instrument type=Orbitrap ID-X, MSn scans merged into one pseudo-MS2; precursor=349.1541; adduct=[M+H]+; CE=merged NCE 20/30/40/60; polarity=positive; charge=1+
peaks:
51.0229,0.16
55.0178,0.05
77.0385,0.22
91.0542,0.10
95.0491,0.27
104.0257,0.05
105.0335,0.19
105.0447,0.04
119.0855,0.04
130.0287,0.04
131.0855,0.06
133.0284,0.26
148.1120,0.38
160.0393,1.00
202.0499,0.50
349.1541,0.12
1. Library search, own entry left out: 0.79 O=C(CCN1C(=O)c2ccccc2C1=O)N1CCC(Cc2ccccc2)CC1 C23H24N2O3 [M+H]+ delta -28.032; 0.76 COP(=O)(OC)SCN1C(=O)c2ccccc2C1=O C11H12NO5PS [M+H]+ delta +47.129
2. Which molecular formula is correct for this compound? C21H20N2O3
3. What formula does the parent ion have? C21H21N2O3+
4. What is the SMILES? CC1CN(C(=O)CCN2C(=O)c3ccccc3C2=O)Cc2ccccc21
